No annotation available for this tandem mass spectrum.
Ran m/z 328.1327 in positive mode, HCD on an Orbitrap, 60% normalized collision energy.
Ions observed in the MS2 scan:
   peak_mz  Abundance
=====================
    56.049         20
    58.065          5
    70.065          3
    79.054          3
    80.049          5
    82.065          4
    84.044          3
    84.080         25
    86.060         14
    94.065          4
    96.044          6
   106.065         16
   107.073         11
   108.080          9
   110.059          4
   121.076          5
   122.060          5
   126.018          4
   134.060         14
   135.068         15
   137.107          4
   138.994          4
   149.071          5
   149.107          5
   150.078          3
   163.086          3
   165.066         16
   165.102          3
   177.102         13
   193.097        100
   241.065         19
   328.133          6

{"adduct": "[M+H]+", "formula": "C14H21N3O4S", "smiles": "CCN1CCCn2cc(S(=O)(=O)N3CCOCC3)cc2C1=O", "name": "2-ETHYL-8-(MORPHOLINE-4-SULFONYL)-1H,2H,3H,4H,5H-PYRROLO[1,2-A][1,4]DIAZEPIN-1-ONE"}
